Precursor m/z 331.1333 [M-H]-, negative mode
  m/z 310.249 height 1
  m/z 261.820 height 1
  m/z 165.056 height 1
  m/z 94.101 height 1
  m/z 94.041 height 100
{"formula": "C17H21ClN4O", "fragments": "94.041 C4H4N3-", "smiles": "CC(NC(=O)C1(c2cccc(Cl)c2)CCCCC1)c1nc[nH]n1", "instrument": "Bruker timsTOF Pro 2", "collision_energy": "60 eV", "ccs": "187.0"}
